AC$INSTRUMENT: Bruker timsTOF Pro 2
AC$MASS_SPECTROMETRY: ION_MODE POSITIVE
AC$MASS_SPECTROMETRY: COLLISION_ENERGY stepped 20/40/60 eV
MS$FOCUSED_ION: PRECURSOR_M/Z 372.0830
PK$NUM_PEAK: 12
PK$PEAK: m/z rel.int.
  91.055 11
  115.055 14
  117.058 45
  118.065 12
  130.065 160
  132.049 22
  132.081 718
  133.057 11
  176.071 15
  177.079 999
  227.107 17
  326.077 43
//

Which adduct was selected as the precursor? [M+H]+
Neutral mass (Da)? 371.0751
Annotated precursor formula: C15H16F2N3O4S+
Major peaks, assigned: 326.077 C14H14F2N3O2S+, 177.079 C10H11NO2+, 132.081 C9H10N+, 130.065 C9H8N+, 117.058 C8H7N+
Composition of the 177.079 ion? C10H11NO2+
Parent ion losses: CH2O2 (formic acid (or H2O + CO)) to 326.077
Molecular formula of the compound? C15H15F2N3O4S
Sum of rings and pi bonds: 9
What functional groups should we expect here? carboxylic acid, aniline nitrogen, sulfonamide, benzene ring, pyrazole
Any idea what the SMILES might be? O=C(O)C1CCN(S(=O)(=O)c2cnn(CC(F)F)c2)c2ccccc21
